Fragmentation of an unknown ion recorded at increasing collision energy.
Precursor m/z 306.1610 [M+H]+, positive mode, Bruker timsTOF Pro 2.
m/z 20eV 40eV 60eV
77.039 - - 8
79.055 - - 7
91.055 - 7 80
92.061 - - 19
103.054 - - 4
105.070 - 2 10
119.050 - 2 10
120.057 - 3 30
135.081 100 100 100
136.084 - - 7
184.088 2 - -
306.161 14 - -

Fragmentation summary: 135.081 C9H11O+, 119.050 C8H7O+, 91.055 C7H7+
Molecular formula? C19H19N3O
Identify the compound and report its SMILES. COc1ccc(CNc2ccc(-c3ccccc3)nn2)cc1C
